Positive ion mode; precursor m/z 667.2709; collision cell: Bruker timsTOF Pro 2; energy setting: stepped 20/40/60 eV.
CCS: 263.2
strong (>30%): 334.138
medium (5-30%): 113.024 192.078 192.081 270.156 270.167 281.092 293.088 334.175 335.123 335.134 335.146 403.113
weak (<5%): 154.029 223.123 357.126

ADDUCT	[2M+H]+
NEUTRAL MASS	333.1311
FORMULA	C17H20FN3OS
PRECURSOR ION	C34H41F2N6O2S2+
FRAGMENTS	334.138 C17H21FN3OS+
SMILES	Cc1ncc(CN(C)C(=O)c2ccc(N3CCCC3)c(F)c2)s1
